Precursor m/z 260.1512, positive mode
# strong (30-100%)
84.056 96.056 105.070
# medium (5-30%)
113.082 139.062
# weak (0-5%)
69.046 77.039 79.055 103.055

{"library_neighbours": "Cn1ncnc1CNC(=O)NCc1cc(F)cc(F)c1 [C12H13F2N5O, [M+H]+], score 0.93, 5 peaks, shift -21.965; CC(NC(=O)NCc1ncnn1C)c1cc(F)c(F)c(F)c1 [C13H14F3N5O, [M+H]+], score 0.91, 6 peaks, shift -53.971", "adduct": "[M+H]+", "candidate_formulas": "C10H18FN5O2 (-2.0 ppm), C13H17N5O (+2.4 ppm), C7H19F2N5O3 (-6.5 ppm), C8H17F4N5 (+7.4 ppm), C12H21NO5 (+7.5 ppm); 8 CHNOPSFCl formulas within 10 ppm", "formula": "C13H17N5O", "diagnostic_ions": "77.039 = phenyl", "name": "3-[(4-methyl-4H-1,2,4-triazol-3-yl)methyl]-1-[(3-methylphenyl)methyl]urea", "smiles": "Cc1cccc(CNC(=O)NCc2nncn2C)c1", "instrument": "Bruker timsTOF Pro 2", "collision_energy": "40 eV", "ccs": "162.2"}
